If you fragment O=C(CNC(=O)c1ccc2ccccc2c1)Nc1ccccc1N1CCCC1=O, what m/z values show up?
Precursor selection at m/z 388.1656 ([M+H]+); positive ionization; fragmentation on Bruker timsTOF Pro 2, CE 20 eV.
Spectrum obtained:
strong (>30%): 177.103
medium (5-30%): 155.050 212.071
weak (<5%): 184.076
CCS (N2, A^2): 195.8
